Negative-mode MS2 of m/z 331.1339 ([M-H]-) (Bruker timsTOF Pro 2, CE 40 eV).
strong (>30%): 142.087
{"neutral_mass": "332.1406", "candidate_formulas": "C22H20O3 (-0.2 ppm), C14H24N2O5S (+1.8 ppm), C19H21FO4 (-3.6 ppm), C20H17FN4 (-7.7 ppm), C10H20N8O3S (+9.8 ppm); 58 CHNOPSFCl formulas within 10 ppm", "formula": "C14H24N2O5S", "fragments": "142.087 C7H12NO2-", "smiles": "C1CCCC(CNC(=O)N2CC(C)CC(C(=O)O)C2)S1(=O)=O"}
